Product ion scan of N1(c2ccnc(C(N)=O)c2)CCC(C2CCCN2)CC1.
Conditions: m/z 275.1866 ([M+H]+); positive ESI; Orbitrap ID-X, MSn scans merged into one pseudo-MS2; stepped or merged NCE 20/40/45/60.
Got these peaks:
msms = [(275.1866, 1000, "C15H23N4O+"), (230.1652, 528, "C14H20N3+"), (70.0648, 510, "C4H8N+"), (136.1120, 209, "C9H14N+"), (248.1757, 79, "C14H22N3O+"), (202.1338, 50, "C12H16N3+"), (122.0711, 37, "C6H8N3+"), (133.0759, 31, "C8H9N2+"), (107.0602, 28, "C6H7N2+"), (67.0541, 28, "C5H7+"), (161.1072, 25, "C10H13N2+"), (174.1026, 21, "C10H12N3+")]
